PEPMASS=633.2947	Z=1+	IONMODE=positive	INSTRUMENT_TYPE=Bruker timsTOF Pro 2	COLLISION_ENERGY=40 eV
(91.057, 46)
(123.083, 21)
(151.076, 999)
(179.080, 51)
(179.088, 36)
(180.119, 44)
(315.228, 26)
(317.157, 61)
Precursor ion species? [2M+H]+. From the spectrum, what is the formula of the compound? C17H20N2O4. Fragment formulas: 179.080 C9H11N2O2+; 151.076 C9H11O2+. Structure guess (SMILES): COc1ccc(OC)c(CN(C(=O)c2cc(C)no2)C2CC2)c1.
